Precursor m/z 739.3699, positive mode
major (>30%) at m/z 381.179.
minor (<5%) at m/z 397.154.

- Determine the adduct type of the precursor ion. [2M+Na]+
- Determine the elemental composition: C20H26N2O4
- Which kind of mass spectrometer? Bruker timsTOF Pro 2
- Which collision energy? 20 eV
- CCS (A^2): 273.5
